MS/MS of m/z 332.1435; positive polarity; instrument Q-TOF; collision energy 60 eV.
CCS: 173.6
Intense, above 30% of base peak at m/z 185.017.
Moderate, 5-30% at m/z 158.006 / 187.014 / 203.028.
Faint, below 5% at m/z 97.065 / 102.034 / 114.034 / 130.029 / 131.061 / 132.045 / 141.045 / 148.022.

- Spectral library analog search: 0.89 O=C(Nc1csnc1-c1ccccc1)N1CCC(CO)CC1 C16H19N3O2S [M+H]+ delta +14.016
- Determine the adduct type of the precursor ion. [M+H]+
- Candidate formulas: C25H17N (+0.4 ppm), C17H21N3O2S (+2.3 ppm), C9H26ClN7S2 (-5.3 ppm); 55 CHNOPSFCl formulas within 10 ppm
- Candidate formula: C17H21N3O2S
- The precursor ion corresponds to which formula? C17H22N3O2S+
- Determine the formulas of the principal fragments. 203.028 C10H7N2OS+; 185.017 C10H5N2S+; 158.006 C9H4NS+
- What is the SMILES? CN(CC1CCCOC1)C(=O)Nc1csnc1-c1ccccc1
